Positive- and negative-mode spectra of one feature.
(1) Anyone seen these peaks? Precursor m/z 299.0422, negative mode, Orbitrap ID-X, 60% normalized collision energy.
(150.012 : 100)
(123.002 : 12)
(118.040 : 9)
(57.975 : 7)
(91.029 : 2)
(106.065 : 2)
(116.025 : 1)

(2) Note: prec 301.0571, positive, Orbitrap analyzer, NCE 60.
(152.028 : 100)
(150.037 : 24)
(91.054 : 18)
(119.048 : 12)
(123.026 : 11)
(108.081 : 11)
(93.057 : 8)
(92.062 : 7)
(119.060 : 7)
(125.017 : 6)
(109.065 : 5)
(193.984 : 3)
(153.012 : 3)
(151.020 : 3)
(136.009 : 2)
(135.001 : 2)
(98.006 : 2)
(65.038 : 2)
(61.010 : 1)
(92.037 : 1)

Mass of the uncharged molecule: 300.0495 from 299.0422 as [M-H]-; 300.0498 from 301.0571 as [M+H]+.
FORMULA: C14H12N4S2
FRAGMENTS: from the [M+H]+ precursor, 152.028 C6H6N3S+; 150.037 C8H8NS+; 108.081 C7H10N+; 93.057 C6H7N+; 91.054 C7H7+
SMILES: c1(C)ccc(NC(=S)Nc2ccc3nsnc3c2)cc1
